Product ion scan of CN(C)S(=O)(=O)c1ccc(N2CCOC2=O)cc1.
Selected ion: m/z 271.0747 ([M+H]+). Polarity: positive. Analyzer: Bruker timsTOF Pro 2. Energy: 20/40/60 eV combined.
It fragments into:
226.018	999
162.056	306
91.056	267
178.051	237
134.061	228
190.062	194
117.058	148
106.067	128
CCS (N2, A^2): 159.5
